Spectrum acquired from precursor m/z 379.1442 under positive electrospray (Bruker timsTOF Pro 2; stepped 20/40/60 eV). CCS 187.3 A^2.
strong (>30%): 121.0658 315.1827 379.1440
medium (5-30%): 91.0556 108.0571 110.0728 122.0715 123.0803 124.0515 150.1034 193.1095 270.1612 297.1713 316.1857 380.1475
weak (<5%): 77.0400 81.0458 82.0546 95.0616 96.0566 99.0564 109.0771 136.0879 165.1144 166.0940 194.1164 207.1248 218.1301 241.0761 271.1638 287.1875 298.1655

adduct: [M+H]+
candidate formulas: C17H22N4O4S (+2.0 ppm), C15H24FN2O6P (+3.5 ppm), C12H28FN2O6PS (-5.4 ppm), C18H23FN4S2 (+5.6 ppm); 124 CHNOPSFCl formulas within 10 ppm
formula: C17H22N4O4S
fragments: 193.1095 C9H13N4O+, 150.1034 C8H12N3+, 124.0515 C5H6N3O+, 123.0803 C8H11O+, 121.0658 C8H9O+, 110.0728 C5H8N3+, 108.0571 C5H6N3+, 91.0556 C7H7+
smiles: COc1cccc(CS(=O)(=O)NC2CCCN(c3ccnn3C)C2=O)c1
